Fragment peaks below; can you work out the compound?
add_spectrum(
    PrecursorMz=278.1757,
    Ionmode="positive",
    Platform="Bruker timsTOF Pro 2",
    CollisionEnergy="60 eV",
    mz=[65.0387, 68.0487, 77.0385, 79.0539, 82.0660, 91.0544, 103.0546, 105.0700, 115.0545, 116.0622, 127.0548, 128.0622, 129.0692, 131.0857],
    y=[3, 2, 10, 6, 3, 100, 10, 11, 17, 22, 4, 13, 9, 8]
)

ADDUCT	[M+H]+
FORMULA	C16H23NO3
SMILES	CCOCC(=O)N1CCOC(CCc2ccccc2)C1
